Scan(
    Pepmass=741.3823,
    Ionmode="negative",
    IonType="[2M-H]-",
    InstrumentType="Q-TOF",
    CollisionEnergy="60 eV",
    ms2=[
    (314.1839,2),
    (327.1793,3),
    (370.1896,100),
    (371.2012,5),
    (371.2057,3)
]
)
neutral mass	371.1957
formula	C19H25N5O3
fragments	370.1896 C19H24N5O3-
